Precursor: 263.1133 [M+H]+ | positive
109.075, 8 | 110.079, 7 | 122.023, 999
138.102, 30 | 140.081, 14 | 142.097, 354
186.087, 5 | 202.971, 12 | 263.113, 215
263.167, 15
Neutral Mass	262.1066
Candidate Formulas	C8H18F3N2O2P (+0.9 ppm), C7H15ClN8O (+1.1 ppm), C12H14N4O3 (-2.2 ppm), C11H18O7 (+2.9 ppm), C12H17ClF2N2 (+4.5 ppm); 9 CHNOPSFCl formulas within 5 ppm
Formula	C12H14N4O3
Fragments	142.097 C6H12N3O+, 122.023 C6H4NO2+
Smiles	O=C(c1ccc(=O)[nH]c1)N1CCN2C(=O)NCC2C1
Instrument	Orbitrap ID-X
Collision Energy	NCE 20
